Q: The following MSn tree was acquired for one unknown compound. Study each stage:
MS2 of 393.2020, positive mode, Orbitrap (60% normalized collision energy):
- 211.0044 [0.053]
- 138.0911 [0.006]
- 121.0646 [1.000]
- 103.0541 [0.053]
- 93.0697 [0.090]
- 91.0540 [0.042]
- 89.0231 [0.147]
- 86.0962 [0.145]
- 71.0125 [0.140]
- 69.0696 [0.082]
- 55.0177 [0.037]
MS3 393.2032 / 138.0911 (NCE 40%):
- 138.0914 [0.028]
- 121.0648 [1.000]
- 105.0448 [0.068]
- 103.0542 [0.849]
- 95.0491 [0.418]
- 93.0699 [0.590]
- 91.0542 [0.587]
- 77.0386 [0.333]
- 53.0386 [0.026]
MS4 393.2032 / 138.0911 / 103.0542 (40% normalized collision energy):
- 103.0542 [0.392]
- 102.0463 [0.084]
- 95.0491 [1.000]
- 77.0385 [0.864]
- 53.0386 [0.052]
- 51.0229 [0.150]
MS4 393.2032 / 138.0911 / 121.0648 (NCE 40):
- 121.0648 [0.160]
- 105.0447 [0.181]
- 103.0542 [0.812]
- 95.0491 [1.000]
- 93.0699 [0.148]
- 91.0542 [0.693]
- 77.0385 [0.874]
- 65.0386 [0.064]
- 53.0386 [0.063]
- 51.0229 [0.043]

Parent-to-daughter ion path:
C20H29N2O6+, minus C12H17NO5 gives C8H12NO+, minus H5NO gives C8H7+
C20H29N2O6+, minus C12H17NO5 gives C8H12NO+, minus H3N gives C8H9O+
Question: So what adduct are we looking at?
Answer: [M+H]+
Question: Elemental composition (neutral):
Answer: C20H28N2O6
Question: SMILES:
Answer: CCOC(=O)C1OC1C(=O)NC(CC(C)C)C(=O)NCCc1ccc(O)cc1
Question: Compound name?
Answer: JPM-OEt
